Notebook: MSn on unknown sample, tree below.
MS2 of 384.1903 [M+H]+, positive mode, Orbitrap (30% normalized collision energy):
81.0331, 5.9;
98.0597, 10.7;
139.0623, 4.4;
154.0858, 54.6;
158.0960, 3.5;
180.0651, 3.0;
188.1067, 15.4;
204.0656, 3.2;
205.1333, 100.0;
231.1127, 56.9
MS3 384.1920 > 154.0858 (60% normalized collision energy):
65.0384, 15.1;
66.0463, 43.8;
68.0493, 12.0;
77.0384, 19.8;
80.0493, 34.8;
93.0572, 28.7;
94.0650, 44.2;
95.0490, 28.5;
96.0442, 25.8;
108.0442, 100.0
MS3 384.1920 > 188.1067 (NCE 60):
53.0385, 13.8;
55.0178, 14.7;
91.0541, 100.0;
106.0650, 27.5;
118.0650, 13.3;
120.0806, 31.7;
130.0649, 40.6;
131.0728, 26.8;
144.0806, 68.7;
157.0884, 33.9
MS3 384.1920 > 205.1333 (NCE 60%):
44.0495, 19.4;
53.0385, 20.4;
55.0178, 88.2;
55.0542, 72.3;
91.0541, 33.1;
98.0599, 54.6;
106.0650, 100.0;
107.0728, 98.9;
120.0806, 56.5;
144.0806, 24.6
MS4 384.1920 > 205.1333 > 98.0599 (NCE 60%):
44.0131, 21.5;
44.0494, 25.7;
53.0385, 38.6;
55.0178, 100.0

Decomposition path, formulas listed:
C21H26N3O4+ -(C13H14N2O2)-> C8H12NO2+
C21H26N3O4+ -(C9H12N2O3)-> C12H14NO+
C21H26N3O4+ -(C9H9NO3)-> C12H17N2O+ -(C7H9N)-> C5H8NO+
Formula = C21H25N3O4
Smiles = COc1ccc(NC(=O)NCC2CC(=O)N(c3ccc(C)cc3)C2)cc1OC
